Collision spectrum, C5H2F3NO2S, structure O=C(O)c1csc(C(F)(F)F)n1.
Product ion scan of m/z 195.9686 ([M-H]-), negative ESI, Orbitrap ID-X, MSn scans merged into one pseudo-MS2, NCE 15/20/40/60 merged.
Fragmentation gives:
56.9802:999 68.9955:633[CF3-] 81.9755:41[C3NS-] 151.9785:582[C4HF3NS-] 195.9685:33[C5HF3NO2S-]
